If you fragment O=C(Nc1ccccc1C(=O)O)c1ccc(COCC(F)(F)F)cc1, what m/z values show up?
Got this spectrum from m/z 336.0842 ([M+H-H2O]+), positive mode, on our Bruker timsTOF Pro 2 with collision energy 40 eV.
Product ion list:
<peak_list>
<pt Mz="84.0792" abundance="0.05"/>
<pt Mz="89.0374" abundance="0.14" ion="C7H5+"/>
<pt Mz="89.0408" abundance="0.05"/>
<pt Mz="91.0536" abundance="0.07" ion="C7H7+"/>
<pt Mz="97.0105" abundance="0.05"/>
<pt Mz="107.0844" abundance="0.05" ion="C8H11+"/>
<pt Mz="118.0413" abundance="0.06" ion="C8H6O+"/>
<pt Mz="120.0454" abundance="0.06"/>
<pt Mz="121.0642" abundance="0.07" ion="C8H9O+"/>
<pt Mz="133.0759" abundance="0.05"/>
<pt Mz="146.0216" abundance="0.09"/>
<pt Mz="146.0259" abundance="0.04"/>
<pt Mz="189.0521" abundance="0.08" ion="C9H8F3O+"/>
<pt Mz="189.0548" abundance="0.07"/>
<pt Mz="217.0469" abundance="1.00" ion="C10H8F3O2+"/>
<pt Mz="218.0432" abundance="0.08"/>
</peak_list>
Collision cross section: 176.4
